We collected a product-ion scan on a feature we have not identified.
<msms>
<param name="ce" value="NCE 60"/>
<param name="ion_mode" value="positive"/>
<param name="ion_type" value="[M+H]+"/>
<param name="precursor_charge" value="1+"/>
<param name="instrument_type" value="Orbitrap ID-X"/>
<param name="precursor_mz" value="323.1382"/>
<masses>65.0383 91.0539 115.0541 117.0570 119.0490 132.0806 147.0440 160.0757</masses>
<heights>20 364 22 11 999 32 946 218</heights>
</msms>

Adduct [M+H]+ -> M = 323.1382 - 1.0073 = 322.1309 Da
24 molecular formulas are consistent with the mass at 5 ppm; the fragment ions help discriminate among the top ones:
C14H19ClN6O +0.1 ppm, 100%
C13H19N6O2P +0.7 ppm, 100%
C12H15FN8O2 +2.2 ppm, 100%
C19H18N2O3 -2.5 ppm, 100%
C10H20FN6O3P -2.9 ppm, 99%
Tie-break: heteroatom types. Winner C19H18N2O3 (-2.5 ppm, RDBE 12); runner-up C14H19ClN6O needs more element kinds.
Assigned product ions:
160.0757 C10H10NO+, loss of C9H9NO2
147.0440 C9H7O2+, loss of C10H12N2O; coumaroyl acylium
132.0806 C9H10N+, loss of C10H9NO3
119.0490 C8H7O+, loss of C11H12N2O2
91.0539 C7H7+, loss of C12H12N2O3; benzyl/tropylium
Ontology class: Organoheterocyclic compounds > Indoles and derivatives
What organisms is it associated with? Carthamus tinctorius, Amorphophallus konjac, Centaurea nigra and 1 more
Here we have N-(p-Coumaroyl) Serotonin, C19H18N2O3, whose SMILES is O=C(C=Cc1ccc(O)cc1)NCCc1c[nH]c2ccc(O)cc12.
